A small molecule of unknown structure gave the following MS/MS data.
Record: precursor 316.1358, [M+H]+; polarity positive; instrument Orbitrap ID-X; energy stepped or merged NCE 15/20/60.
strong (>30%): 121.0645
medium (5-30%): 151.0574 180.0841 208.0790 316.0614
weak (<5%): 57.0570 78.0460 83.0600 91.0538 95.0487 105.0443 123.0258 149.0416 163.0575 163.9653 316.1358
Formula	C18H21NO2S
Smiles	c1cc(C)ccc1SC(C)C(=O)NCc1ccc(OC)cc1
Name	N-(4-methoxybenzyl)-2-[(4-methylphenyl)sulfanyl]propanamide
